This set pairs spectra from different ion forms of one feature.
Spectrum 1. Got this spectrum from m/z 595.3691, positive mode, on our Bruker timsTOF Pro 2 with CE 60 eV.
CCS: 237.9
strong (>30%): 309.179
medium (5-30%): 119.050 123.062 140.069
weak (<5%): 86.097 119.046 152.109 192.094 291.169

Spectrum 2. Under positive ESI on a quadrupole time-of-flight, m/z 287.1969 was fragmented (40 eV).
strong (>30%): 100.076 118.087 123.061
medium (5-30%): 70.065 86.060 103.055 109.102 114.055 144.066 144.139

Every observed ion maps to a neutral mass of 286.1899 from 595.3691 as [2M+Na]+; 286.1896 from 287.1969 as [M+H]+.
formula: C14H26N2O4
fragments: from the [2M+Na]+ precursor, 309.179 C14H26N2NaO4+, 140.069 C5H11NNaO2+
smiles: CC1(C)CCC(CNC(=O)N2CCOCC2CO)OC1
